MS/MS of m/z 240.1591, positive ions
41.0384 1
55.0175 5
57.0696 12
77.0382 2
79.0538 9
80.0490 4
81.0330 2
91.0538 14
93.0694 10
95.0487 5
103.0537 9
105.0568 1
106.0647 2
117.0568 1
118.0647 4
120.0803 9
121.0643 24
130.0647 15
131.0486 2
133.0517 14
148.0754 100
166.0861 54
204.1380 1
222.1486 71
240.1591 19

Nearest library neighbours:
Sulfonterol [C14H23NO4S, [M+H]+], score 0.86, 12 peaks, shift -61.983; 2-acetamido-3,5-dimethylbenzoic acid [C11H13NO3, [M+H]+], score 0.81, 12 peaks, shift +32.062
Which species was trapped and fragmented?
[M+H]+
Monoisotopic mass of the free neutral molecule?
239.1521
Which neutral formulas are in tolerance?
C11H23F2NS (-0.4 ppm), C13H21NO3 (-1.3 ppm), C6H21N7OS (-4.2 ppm); 5 CHNOPSFCl formulas within 5 ppm
Top-ranked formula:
C13H21NO3
Annotate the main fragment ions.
222.1486 C13H20NO2+, 166.0861 C9H12NO2+, 148.0754 C9H10NO+, 133.0517 C8H7NO+, 130.0647 C9H8N+, 121.0643 C8H9O+, 91.0538 C7H7+, 57.0696 C4H9+
Which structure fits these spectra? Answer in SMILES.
CC(C)(C)NCC(O)c1ccc(O)c(CO)c1
Substance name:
Salbutamol
Instrument:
Orbitrap ID-X
Which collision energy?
stepped or merged NCE 15/20/60
